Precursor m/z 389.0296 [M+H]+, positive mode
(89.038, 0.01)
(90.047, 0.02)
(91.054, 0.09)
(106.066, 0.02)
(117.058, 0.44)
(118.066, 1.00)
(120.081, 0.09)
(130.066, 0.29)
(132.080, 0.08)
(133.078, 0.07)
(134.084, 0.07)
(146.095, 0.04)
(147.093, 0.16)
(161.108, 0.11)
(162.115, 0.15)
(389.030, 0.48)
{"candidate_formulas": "C13H10ClFN4O7 (+0.3 ppm), C16H15Cl2FN2O2S (+2.0 ppm), C19H5FN4O5 (-5.3 ppm), C13H15ClF2O7S (+7.3 ppm); 234 CHNOPSFCl formulas within 10 ppm", "formula": "C16H15Cl2FN2O2S", "precursor_ion": "C16H16Cl2FN2O2S+", "fragments": "162.115 C10H14N2+; 120.081 C8H10N+; 91.054 C7H7+", "smiles": "CN1CCN(S(=O)(=O)c2ccc(Cl)c(F)c2Cl)c2ccccc2C1", "instrument": "Bruker timsTOF Pro 2", "collision_energy": "stepped 20/40/60 eV", "ccs": "177.1"}
